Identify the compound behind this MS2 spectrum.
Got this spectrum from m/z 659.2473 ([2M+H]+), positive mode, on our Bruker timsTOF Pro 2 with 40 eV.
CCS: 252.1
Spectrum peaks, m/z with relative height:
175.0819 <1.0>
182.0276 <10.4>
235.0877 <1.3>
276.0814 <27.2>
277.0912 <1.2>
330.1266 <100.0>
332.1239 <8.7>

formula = C17H19N3O2S
smiles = O=C(c1csc(C2CCCO2)n1)N(CC1CC1)c1cccnc1
